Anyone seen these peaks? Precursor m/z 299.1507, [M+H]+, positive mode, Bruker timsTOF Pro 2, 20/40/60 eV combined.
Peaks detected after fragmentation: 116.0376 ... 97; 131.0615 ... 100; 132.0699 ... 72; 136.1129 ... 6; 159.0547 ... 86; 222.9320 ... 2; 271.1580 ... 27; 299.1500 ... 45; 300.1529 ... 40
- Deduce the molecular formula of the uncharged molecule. C16H18N4O2
- Best-matching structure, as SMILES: Cn1cnc2cc(C(=O)N3CCN(C4CC4)C(=O)C3)ccc21
- Record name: 1-cyclopropyl-4-(1-methyl-1H-1,3-benzodiazole-5-carbonyl)piperazin-2-one
